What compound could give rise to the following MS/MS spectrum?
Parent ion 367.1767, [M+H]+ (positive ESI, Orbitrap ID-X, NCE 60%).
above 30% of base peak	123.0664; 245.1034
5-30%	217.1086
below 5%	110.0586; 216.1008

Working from [M+H]+: M = 367.1767 - 1.0073 = 366.1694 Da.
Formula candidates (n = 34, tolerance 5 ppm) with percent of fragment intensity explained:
C20H22N4O3 +0.6 ppm, 100%
C13H22N10OS -1.2 ppm, 100%
C10H20F2N10O3 +1.7 ppm, 100%
Rather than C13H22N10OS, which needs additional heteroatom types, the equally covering C20H22N4O3 is selected (+0.6 ppm, RDBE 12).
Identify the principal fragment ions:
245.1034 C12H13N4O2+, loss of C8H10O
217.1086 C11H13N4O+, loss of C9H10O2
123.0664 C5H7N4+, loss of C15H16O3
So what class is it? Benzenoids > Phenol ethers > Anisoles
With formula C20H22N4O3, the structure that explains the spectrum is COc1ccc(COc2ccc(Cc3cnc(N)nc3N)cc2OC)cc1.
